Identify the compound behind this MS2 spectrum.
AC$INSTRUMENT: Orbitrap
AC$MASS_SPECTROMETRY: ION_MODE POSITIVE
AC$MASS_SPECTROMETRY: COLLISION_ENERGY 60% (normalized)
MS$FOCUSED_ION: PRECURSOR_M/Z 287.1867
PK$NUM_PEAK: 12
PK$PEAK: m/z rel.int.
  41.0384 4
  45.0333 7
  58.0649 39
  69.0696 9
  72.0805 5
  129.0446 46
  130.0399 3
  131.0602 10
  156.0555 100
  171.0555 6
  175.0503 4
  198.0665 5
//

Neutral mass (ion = [M+H]+): 287.1867 - 1.0073 = 286.1794 Da.
Candidate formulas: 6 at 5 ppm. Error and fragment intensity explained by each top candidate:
C16H22N4O +0.2 ppm, 97%
C13H23FN4O2 -3.8 ppm, 27%
C11H22F4N4 +4.8 ppm, 25%
Taking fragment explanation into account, C16H22N4O ranks highest (+0.2 ppm; RDBE 8).
Fragment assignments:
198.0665 C11H8N3O+, loss of C5H15N
171.0555 C10H7N2O+, loss of C6H16N2
156.0555 C9H6N3+, loss of C7H17NO
131.0602 C8H7N2+, loss of C8H16N2O
129.0446 C8H5N2+, loss of C8H18N2O
72.0805 C4H10N+, loss of C12H13N3O
69.0696 C5H9+, loss of C11H14N4O
58.0649 C3H8N+, loss of C13H15N3O; dimethyliminium
41.0384 C3H5+, loss of C13H18N4O
Annotated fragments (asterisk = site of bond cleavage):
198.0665 *CC(*)NC(=O)c1nncc2ccccc12
131.0602 *c1nncc2ccccc12
129.0446 *c1nncc2ccccc12
69.0696 *CC(*)C(C)C
The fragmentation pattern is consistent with CC(C)C(CN(C)C)NC(=O)c1nncc2ccccc12, formula C16H22N4O.
